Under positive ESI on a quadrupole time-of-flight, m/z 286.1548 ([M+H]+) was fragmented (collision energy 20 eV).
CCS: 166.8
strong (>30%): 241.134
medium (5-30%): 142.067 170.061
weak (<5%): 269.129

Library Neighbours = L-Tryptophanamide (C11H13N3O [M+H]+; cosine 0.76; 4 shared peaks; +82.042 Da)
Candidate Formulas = C16H19N3O2 (-0.7 ppm), C8H21ClFN7O (-1.7 ppm), C11H19F4N3O (+3.9 ppm), C14H18F3N3 (+7.9 ppm); 22 CHNOPSFCl formulas within 10 ppm
Formula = C16H19N3O2
Neutral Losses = CH3NO (formamide (or NH3 + CO)) to 241.134
Groups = amide, benzene ring, pyridine
Smiles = c12cccc(C)c1ccnc2C(=O)NC(CCC)C(N)=O
